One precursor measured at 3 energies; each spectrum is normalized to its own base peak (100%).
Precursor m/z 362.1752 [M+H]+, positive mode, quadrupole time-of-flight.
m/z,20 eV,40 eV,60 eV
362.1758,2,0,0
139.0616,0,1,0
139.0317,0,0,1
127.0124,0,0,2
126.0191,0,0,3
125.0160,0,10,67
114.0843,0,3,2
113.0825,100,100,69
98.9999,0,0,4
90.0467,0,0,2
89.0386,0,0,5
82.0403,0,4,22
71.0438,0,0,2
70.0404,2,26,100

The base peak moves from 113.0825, C4H9N4+, at the lowest energy to 70.0404, C2H4N3+, at the highest.
Which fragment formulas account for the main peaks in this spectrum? 125.0160 C7H6Cl+; 113.0825 C4H9N4+; 82.0403 C3H4N3+; 70.0404 C2H4N3+. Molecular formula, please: C18H24ClN5O. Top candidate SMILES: CN(Cc1nnc[nH]1)C(=O)NC1CCCCCC1c1ccc(Cl)cc1. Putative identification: 1-[2-(4-chlorophenyl)cycloheptyl]-3-methyl-3-[(4H-1,2,4-triazol-3-yl)methyl]urea.
